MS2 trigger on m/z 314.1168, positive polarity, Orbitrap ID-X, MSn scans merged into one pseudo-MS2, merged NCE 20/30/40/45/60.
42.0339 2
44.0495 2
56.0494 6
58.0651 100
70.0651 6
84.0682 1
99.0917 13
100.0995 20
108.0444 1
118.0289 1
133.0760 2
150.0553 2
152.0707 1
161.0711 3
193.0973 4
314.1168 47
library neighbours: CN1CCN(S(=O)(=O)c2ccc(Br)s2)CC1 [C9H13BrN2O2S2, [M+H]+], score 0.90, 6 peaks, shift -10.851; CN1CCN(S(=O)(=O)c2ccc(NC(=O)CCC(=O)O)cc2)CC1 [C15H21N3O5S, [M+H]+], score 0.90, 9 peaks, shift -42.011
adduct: [M+H]+
formula: C13H19N3O4S
rdbe: 6
smiles: COC(=O)c1ccc(S(=O)(=O)N2CCN(C)CC2)nc1C
